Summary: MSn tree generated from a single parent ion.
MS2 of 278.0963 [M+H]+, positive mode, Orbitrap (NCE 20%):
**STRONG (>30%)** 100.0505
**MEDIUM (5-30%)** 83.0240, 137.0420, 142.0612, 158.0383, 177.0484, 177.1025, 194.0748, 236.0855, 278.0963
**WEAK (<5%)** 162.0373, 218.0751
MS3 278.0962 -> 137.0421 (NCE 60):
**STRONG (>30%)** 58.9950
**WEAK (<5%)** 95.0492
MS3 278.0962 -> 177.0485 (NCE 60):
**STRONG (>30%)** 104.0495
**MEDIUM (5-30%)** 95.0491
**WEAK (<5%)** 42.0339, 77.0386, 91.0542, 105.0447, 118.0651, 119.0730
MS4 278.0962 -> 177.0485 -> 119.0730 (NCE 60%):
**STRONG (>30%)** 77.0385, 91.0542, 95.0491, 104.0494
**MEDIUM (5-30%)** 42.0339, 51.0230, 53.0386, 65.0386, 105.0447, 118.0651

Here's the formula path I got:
C13H16N3O2S+ -(C5H7N3O2)-> C8H9S+
C13H16N3O2S+ -(C4H7NO2)-> C9H9N2S+ -(CNS)-> C8H9N+
Which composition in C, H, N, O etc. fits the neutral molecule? C13H15N3O2S
Class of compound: Benzenoids / Benzene and substituted derivatives
Best-matching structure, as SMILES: CC(=O)NC1=NN(C(C)=O)C(C)(c2ccccc2)S1
